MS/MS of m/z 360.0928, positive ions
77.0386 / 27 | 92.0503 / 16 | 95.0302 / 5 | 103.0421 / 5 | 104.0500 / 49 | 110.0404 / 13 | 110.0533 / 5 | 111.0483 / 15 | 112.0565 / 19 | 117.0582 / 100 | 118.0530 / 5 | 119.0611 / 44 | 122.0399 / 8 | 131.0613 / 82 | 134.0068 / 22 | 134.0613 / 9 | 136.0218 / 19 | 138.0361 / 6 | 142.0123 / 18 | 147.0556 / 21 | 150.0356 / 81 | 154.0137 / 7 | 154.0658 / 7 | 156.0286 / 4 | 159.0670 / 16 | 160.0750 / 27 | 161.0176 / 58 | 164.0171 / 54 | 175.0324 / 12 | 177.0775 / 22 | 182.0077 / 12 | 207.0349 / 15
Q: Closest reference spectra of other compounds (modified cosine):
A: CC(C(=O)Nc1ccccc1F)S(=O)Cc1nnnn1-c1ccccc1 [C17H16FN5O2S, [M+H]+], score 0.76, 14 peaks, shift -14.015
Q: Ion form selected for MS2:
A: [M+H]+
Q: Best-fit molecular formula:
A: C16H14FN5O2S
Q: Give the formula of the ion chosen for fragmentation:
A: C16H15FN5O2S+
Q: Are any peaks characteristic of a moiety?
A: 77.0386 = phenyl
Q: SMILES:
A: O=C(CS(=O)Cc1nnnn1-c1ccccc1)Nc1cccc(F)c1
Q: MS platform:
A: Bruker timsTOF Pro 2
Q: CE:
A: 40 eV
Q: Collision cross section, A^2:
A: 178.6
